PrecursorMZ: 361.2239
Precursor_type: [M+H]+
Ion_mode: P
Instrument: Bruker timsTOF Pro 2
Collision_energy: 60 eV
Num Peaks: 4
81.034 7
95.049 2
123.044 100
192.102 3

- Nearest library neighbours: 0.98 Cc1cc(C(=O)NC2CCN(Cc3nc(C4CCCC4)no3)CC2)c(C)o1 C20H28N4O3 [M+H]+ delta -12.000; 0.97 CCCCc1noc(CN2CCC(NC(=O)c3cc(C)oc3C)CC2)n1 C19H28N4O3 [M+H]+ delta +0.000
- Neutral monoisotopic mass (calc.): 360.2161
- Formulas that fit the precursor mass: C11H30ClFN8O2 (+0.5 ppm), C14H31F3N4OS (-1.2 ppm), C19H28N4O3 (+1.3 ppm), C17H30F2N4S (+1.9 ppm), C14H26F2N8O (-8.7 ppm); 29 CHNOPSFCl formulas within 10 ppm
- What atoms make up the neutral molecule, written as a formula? C19H28N4O3
- Which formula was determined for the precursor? C19H29N4O3+
- MS2 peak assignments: 123.044 C7H7O2+; 81.034 C5H5O+
- Annotated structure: O=C(NC1CCN(Cc2nc(C(C)(C)C)no2)CC1)c1cc(C)oc1C
